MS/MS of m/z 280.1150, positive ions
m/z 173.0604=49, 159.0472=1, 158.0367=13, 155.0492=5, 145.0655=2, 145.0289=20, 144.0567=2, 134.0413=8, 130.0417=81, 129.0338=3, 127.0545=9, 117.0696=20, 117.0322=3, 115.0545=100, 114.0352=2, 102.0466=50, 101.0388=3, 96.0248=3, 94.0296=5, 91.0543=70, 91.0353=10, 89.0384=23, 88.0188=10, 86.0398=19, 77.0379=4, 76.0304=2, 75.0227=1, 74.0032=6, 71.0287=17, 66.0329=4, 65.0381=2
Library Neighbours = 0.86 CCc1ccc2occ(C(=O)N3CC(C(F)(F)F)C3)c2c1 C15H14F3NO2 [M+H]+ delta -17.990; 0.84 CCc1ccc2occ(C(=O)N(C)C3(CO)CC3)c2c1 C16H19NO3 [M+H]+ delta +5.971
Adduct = [M+H]+
Neutral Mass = 279.1071
Candidate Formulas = C10H18F5NS (-1.0 ppm), C15H15F2NO2 (+2.3 ppm), C9H17F4NO4 (-5.9 ppm), C9H18ClN5O3 (-7.5 ppm); 22 CHNOPSFCl formulas within 10 ppm
Formula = C15H15F2NO2
Fragments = 130.0417 C9H6O+; 115.0545 C9H7+; 91.0543 C7H7+
Smiles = CCc1ccc2occ(C(=O)N3CC(F)C(F)C3)c2c1
Instrument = Bruker timsTOF Pro 2
Collision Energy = 60 eV
Ccs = 162.8
